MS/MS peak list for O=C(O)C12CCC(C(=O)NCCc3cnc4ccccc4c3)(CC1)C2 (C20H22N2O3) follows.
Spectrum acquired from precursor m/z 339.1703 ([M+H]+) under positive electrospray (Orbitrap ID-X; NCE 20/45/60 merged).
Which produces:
picco 93.0697: 6 <C7H9+>
picco 143.0729: 6 <C10H9N+>
picco 155.0730: 2 <C11H9N+>
picco 156.0807: 100 <C11H10N+>
picco 339.1702: 45 <C20H23N2O3+>
